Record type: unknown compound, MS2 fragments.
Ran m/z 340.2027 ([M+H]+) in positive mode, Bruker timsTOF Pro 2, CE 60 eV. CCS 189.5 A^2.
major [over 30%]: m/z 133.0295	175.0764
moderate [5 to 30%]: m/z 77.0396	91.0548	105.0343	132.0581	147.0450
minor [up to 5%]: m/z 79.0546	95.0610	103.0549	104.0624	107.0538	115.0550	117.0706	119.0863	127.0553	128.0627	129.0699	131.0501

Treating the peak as [M+H]+ leaves a neutral of 340.2027 - 1.0073 = 339.1954 Da.
Mass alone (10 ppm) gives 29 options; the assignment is C20H25N3O2, error +2.2 ppm, RDBE 10.
Major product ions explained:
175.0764 C11H11O2+, loss of C9H15N3
147.0450 C9H7O2+, loss of C11H19N3
133.0295 C8H5O2+, loss of C12H21N3
105.0343 C7H5O+, loss of C13H21N3O; benzoyl
91.0548 C7H7+, loss of C13H19N3O2
Annotation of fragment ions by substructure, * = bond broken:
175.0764 *C(=O)c1cccc2c1OCC2(C)C
Final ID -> Cc1n[nH]cc1C1CCN(C(=O)c2cccc3c2OCC3(C)C)CC1 | C20H25N3O2
